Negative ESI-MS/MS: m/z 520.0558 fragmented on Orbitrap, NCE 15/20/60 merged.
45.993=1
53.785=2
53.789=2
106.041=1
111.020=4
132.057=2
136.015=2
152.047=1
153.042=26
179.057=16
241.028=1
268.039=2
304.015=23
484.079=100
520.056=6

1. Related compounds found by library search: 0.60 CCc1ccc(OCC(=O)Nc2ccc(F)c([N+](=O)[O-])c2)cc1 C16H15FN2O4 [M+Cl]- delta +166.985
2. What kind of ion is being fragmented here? [M+Cl]-
3. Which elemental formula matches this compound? C20H17Cl2N9O2
4. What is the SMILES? N(CCNc1ccc([N+](=O)[O-])c(N)n1)c1ncc(-n2ccnc2)c(-c2ccc(Cl)cc2Cl)n1
